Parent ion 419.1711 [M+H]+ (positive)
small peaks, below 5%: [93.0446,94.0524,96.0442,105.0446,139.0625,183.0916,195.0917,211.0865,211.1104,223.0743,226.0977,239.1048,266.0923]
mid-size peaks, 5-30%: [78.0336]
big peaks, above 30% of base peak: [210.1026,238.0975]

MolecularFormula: C23H22N4O4. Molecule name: N-(2,5-DIMETHOXYPHENYL)-2-[3-(4-METHYLPHENYL)-2-OXO-1H,2H,3H-IMIDAZO[4,5-B]PYRIDIN-1-YL]ACETAMIDE. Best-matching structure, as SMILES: COc1ccc(OC)c(NC(=O)Cn2c(=O)n(-c3ccc(C)cc3)c3ncccc32)c1. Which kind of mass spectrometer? Orbitrap ID-X. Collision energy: NCE 60.
